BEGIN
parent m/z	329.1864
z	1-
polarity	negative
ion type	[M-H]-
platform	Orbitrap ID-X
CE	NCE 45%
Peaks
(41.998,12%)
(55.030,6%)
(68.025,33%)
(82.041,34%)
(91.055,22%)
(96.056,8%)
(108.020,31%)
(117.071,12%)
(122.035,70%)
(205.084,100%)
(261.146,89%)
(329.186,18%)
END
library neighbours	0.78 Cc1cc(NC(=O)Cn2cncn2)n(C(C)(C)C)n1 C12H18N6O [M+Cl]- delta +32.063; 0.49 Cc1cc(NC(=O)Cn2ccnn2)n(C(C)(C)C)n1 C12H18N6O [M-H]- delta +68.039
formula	C19H26N2O3
fragments	117.071 C9H9-; 91.055 C7H7-; 41.998 CNO-
diagnostic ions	41.998 = cyanate
smiles	O=C(O)C1CCN(C(=O)N2CCC(Cc3ccccc3)CC2)CC1
